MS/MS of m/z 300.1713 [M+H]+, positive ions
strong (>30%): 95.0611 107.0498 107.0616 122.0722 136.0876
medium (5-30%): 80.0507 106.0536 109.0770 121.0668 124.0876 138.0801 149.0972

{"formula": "C17H21N3O2", "precursor_ion": "C17H22N3O2+", "fragments": "122.0722 C6H8N3+; 107.0616 C6H7N2+; 95.0611 C5H7N2+", "rdbe": "9", "smiles": "C1CN(C(=O)COc2ccc(C(C)C)cc2)Cc2cn[nH]c21", "instrument": "Bruker timsTOF Pro 2", "collision_energy": "40 eV", "ccs": "170.5"}
